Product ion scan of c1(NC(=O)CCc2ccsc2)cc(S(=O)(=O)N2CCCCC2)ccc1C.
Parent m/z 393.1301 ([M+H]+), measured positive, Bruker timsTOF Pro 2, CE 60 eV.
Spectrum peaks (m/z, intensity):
201.0612 30
200.0537 16 C12H10NS+
187.0450 25
186.0376 16
173.0423 20
168.0812 19
97.0111 23 C5H5S+
84.0810 100 C5H10N+
